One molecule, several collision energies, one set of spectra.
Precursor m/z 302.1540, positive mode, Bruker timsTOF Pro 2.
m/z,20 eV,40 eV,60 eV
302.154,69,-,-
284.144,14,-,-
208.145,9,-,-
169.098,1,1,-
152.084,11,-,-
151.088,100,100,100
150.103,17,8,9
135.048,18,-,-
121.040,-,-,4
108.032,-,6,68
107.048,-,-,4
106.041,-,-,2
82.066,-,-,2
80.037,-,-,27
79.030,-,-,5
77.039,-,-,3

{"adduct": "[M+H]+", "formula": "C13H23N3O3S", "smiles": "CCS(=O)(=O)CC(C)NC(=O)c1cc(CC(C)C)n[nH]1"}
